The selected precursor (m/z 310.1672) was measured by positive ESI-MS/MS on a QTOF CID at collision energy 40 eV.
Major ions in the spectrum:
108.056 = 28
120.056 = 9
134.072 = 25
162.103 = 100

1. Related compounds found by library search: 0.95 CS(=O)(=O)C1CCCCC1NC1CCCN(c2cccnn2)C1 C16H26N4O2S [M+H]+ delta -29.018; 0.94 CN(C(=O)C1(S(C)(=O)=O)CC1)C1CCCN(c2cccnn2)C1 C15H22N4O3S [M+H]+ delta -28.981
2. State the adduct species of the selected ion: [M+H]+
3. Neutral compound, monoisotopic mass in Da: 309.1590
4. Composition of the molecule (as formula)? C17H19N5O
5. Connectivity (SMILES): CN(c1nc2ccccc2o1)C1CCCN(c2cccnn2)C1
